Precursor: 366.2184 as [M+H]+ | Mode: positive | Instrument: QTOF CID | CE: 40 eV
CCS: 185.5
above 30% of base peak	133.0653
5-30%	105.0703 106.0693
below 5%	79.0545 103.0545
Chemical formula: C22H27N3O2
Which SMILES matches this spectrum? Cc1cc(C)cc(C(=O)N2CCCC(C(=O)NC(C)c3ccncc3)C2)c1
Name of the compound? 1-(3,5-dimethylbenzoyl)-N-[1-(pyridin-4-yl)ethyl]piperidine-3-carboxamide
